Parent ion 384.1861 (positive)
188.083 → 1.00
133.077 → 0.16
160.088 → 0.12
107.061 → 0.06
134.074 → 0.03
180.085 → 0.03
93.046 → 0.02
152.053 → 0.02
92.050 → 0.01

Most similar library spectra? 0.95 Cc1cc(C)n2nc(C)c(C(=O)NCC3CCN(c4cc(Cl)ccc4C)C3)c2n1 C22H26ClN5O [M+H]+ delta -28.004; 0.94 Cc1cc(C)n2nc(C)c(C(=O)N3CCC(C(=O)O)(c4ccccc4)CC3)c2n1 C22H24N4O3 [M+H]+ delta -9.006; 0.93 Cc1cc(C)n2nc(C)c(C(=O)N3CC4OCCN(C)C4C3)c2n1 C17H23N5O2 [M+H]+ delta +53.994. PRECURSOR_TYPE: [M+H]+. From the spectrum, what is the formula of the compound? C20H25N5OS. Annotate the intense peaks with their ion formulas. 188.083 C10H10N3O+, 180.085 C10H14NS+, 160.088 C9H10N3+. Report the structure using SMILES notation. Cc1cc(C)n2nc(C)c(C(=O)NCCCc3nc4c(s3)CCCC4)c2n1. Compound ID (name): 2,5,7-trimethyl-N-[3-(4,5,6,7-tetrahydro-1,3-benzothiazol-2-yl)propyl]pyrazolo[1,5-a]pyrimidine-3-carboxamide. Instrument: Bruker timsTOF Pro 2. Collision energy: 60 eV. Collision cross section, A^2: 197.1.
